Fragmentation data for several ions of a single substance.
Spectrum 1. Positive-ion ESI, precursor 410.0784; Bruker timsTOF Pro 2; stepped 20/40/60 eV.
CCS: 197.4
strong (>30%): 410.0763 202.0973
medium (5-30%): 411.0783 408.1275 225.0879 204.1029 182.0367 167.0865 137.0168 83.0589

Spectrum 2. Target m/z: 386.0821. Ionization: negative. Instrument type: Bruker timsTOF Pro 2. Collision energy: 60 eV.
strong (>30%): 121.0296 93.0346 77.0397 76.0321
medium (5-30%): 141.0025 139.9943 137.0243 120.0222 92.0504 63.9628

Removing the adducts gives 387.0892 from 410.0784 as [M+Na]+, 387.0894 from 386.0821 as [M-H]-.
Question: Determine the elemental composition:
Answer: C18H17N3O5S
Question: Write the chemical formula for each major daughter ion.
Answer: from the [M+Na]+ precursor, 202.0973 C11H12N3O+
Question: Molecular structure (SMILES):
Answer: Cc1c(NS(=O)(=O)c2ccc(C(=O)O)cc2)c(=O)n(-c2ccccc2)n1C
